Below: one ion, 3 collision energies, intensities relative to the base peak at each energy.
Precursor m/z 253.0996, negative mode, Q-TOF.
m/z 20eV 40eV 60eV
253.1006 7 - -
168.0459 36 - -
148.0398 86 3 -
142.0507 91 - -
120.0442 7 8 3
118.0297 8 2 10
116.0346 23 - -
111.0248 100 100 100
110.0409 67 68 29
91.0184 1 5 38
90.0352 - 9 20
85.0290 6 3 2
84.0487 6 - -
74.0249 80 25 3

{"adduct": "[M-H]-", "fragments": "148.0398 C8H6NO2-, 142.0507 C6H8NO3-, 111.0248 C6H4FO-, 91.0184 C6H3O-, 74.0249 C2H4NO2-", "formula": "C12H15FN2O3", "smiles": "CC(CC(N)=O)NC(=O)COc1ccccc1F"}
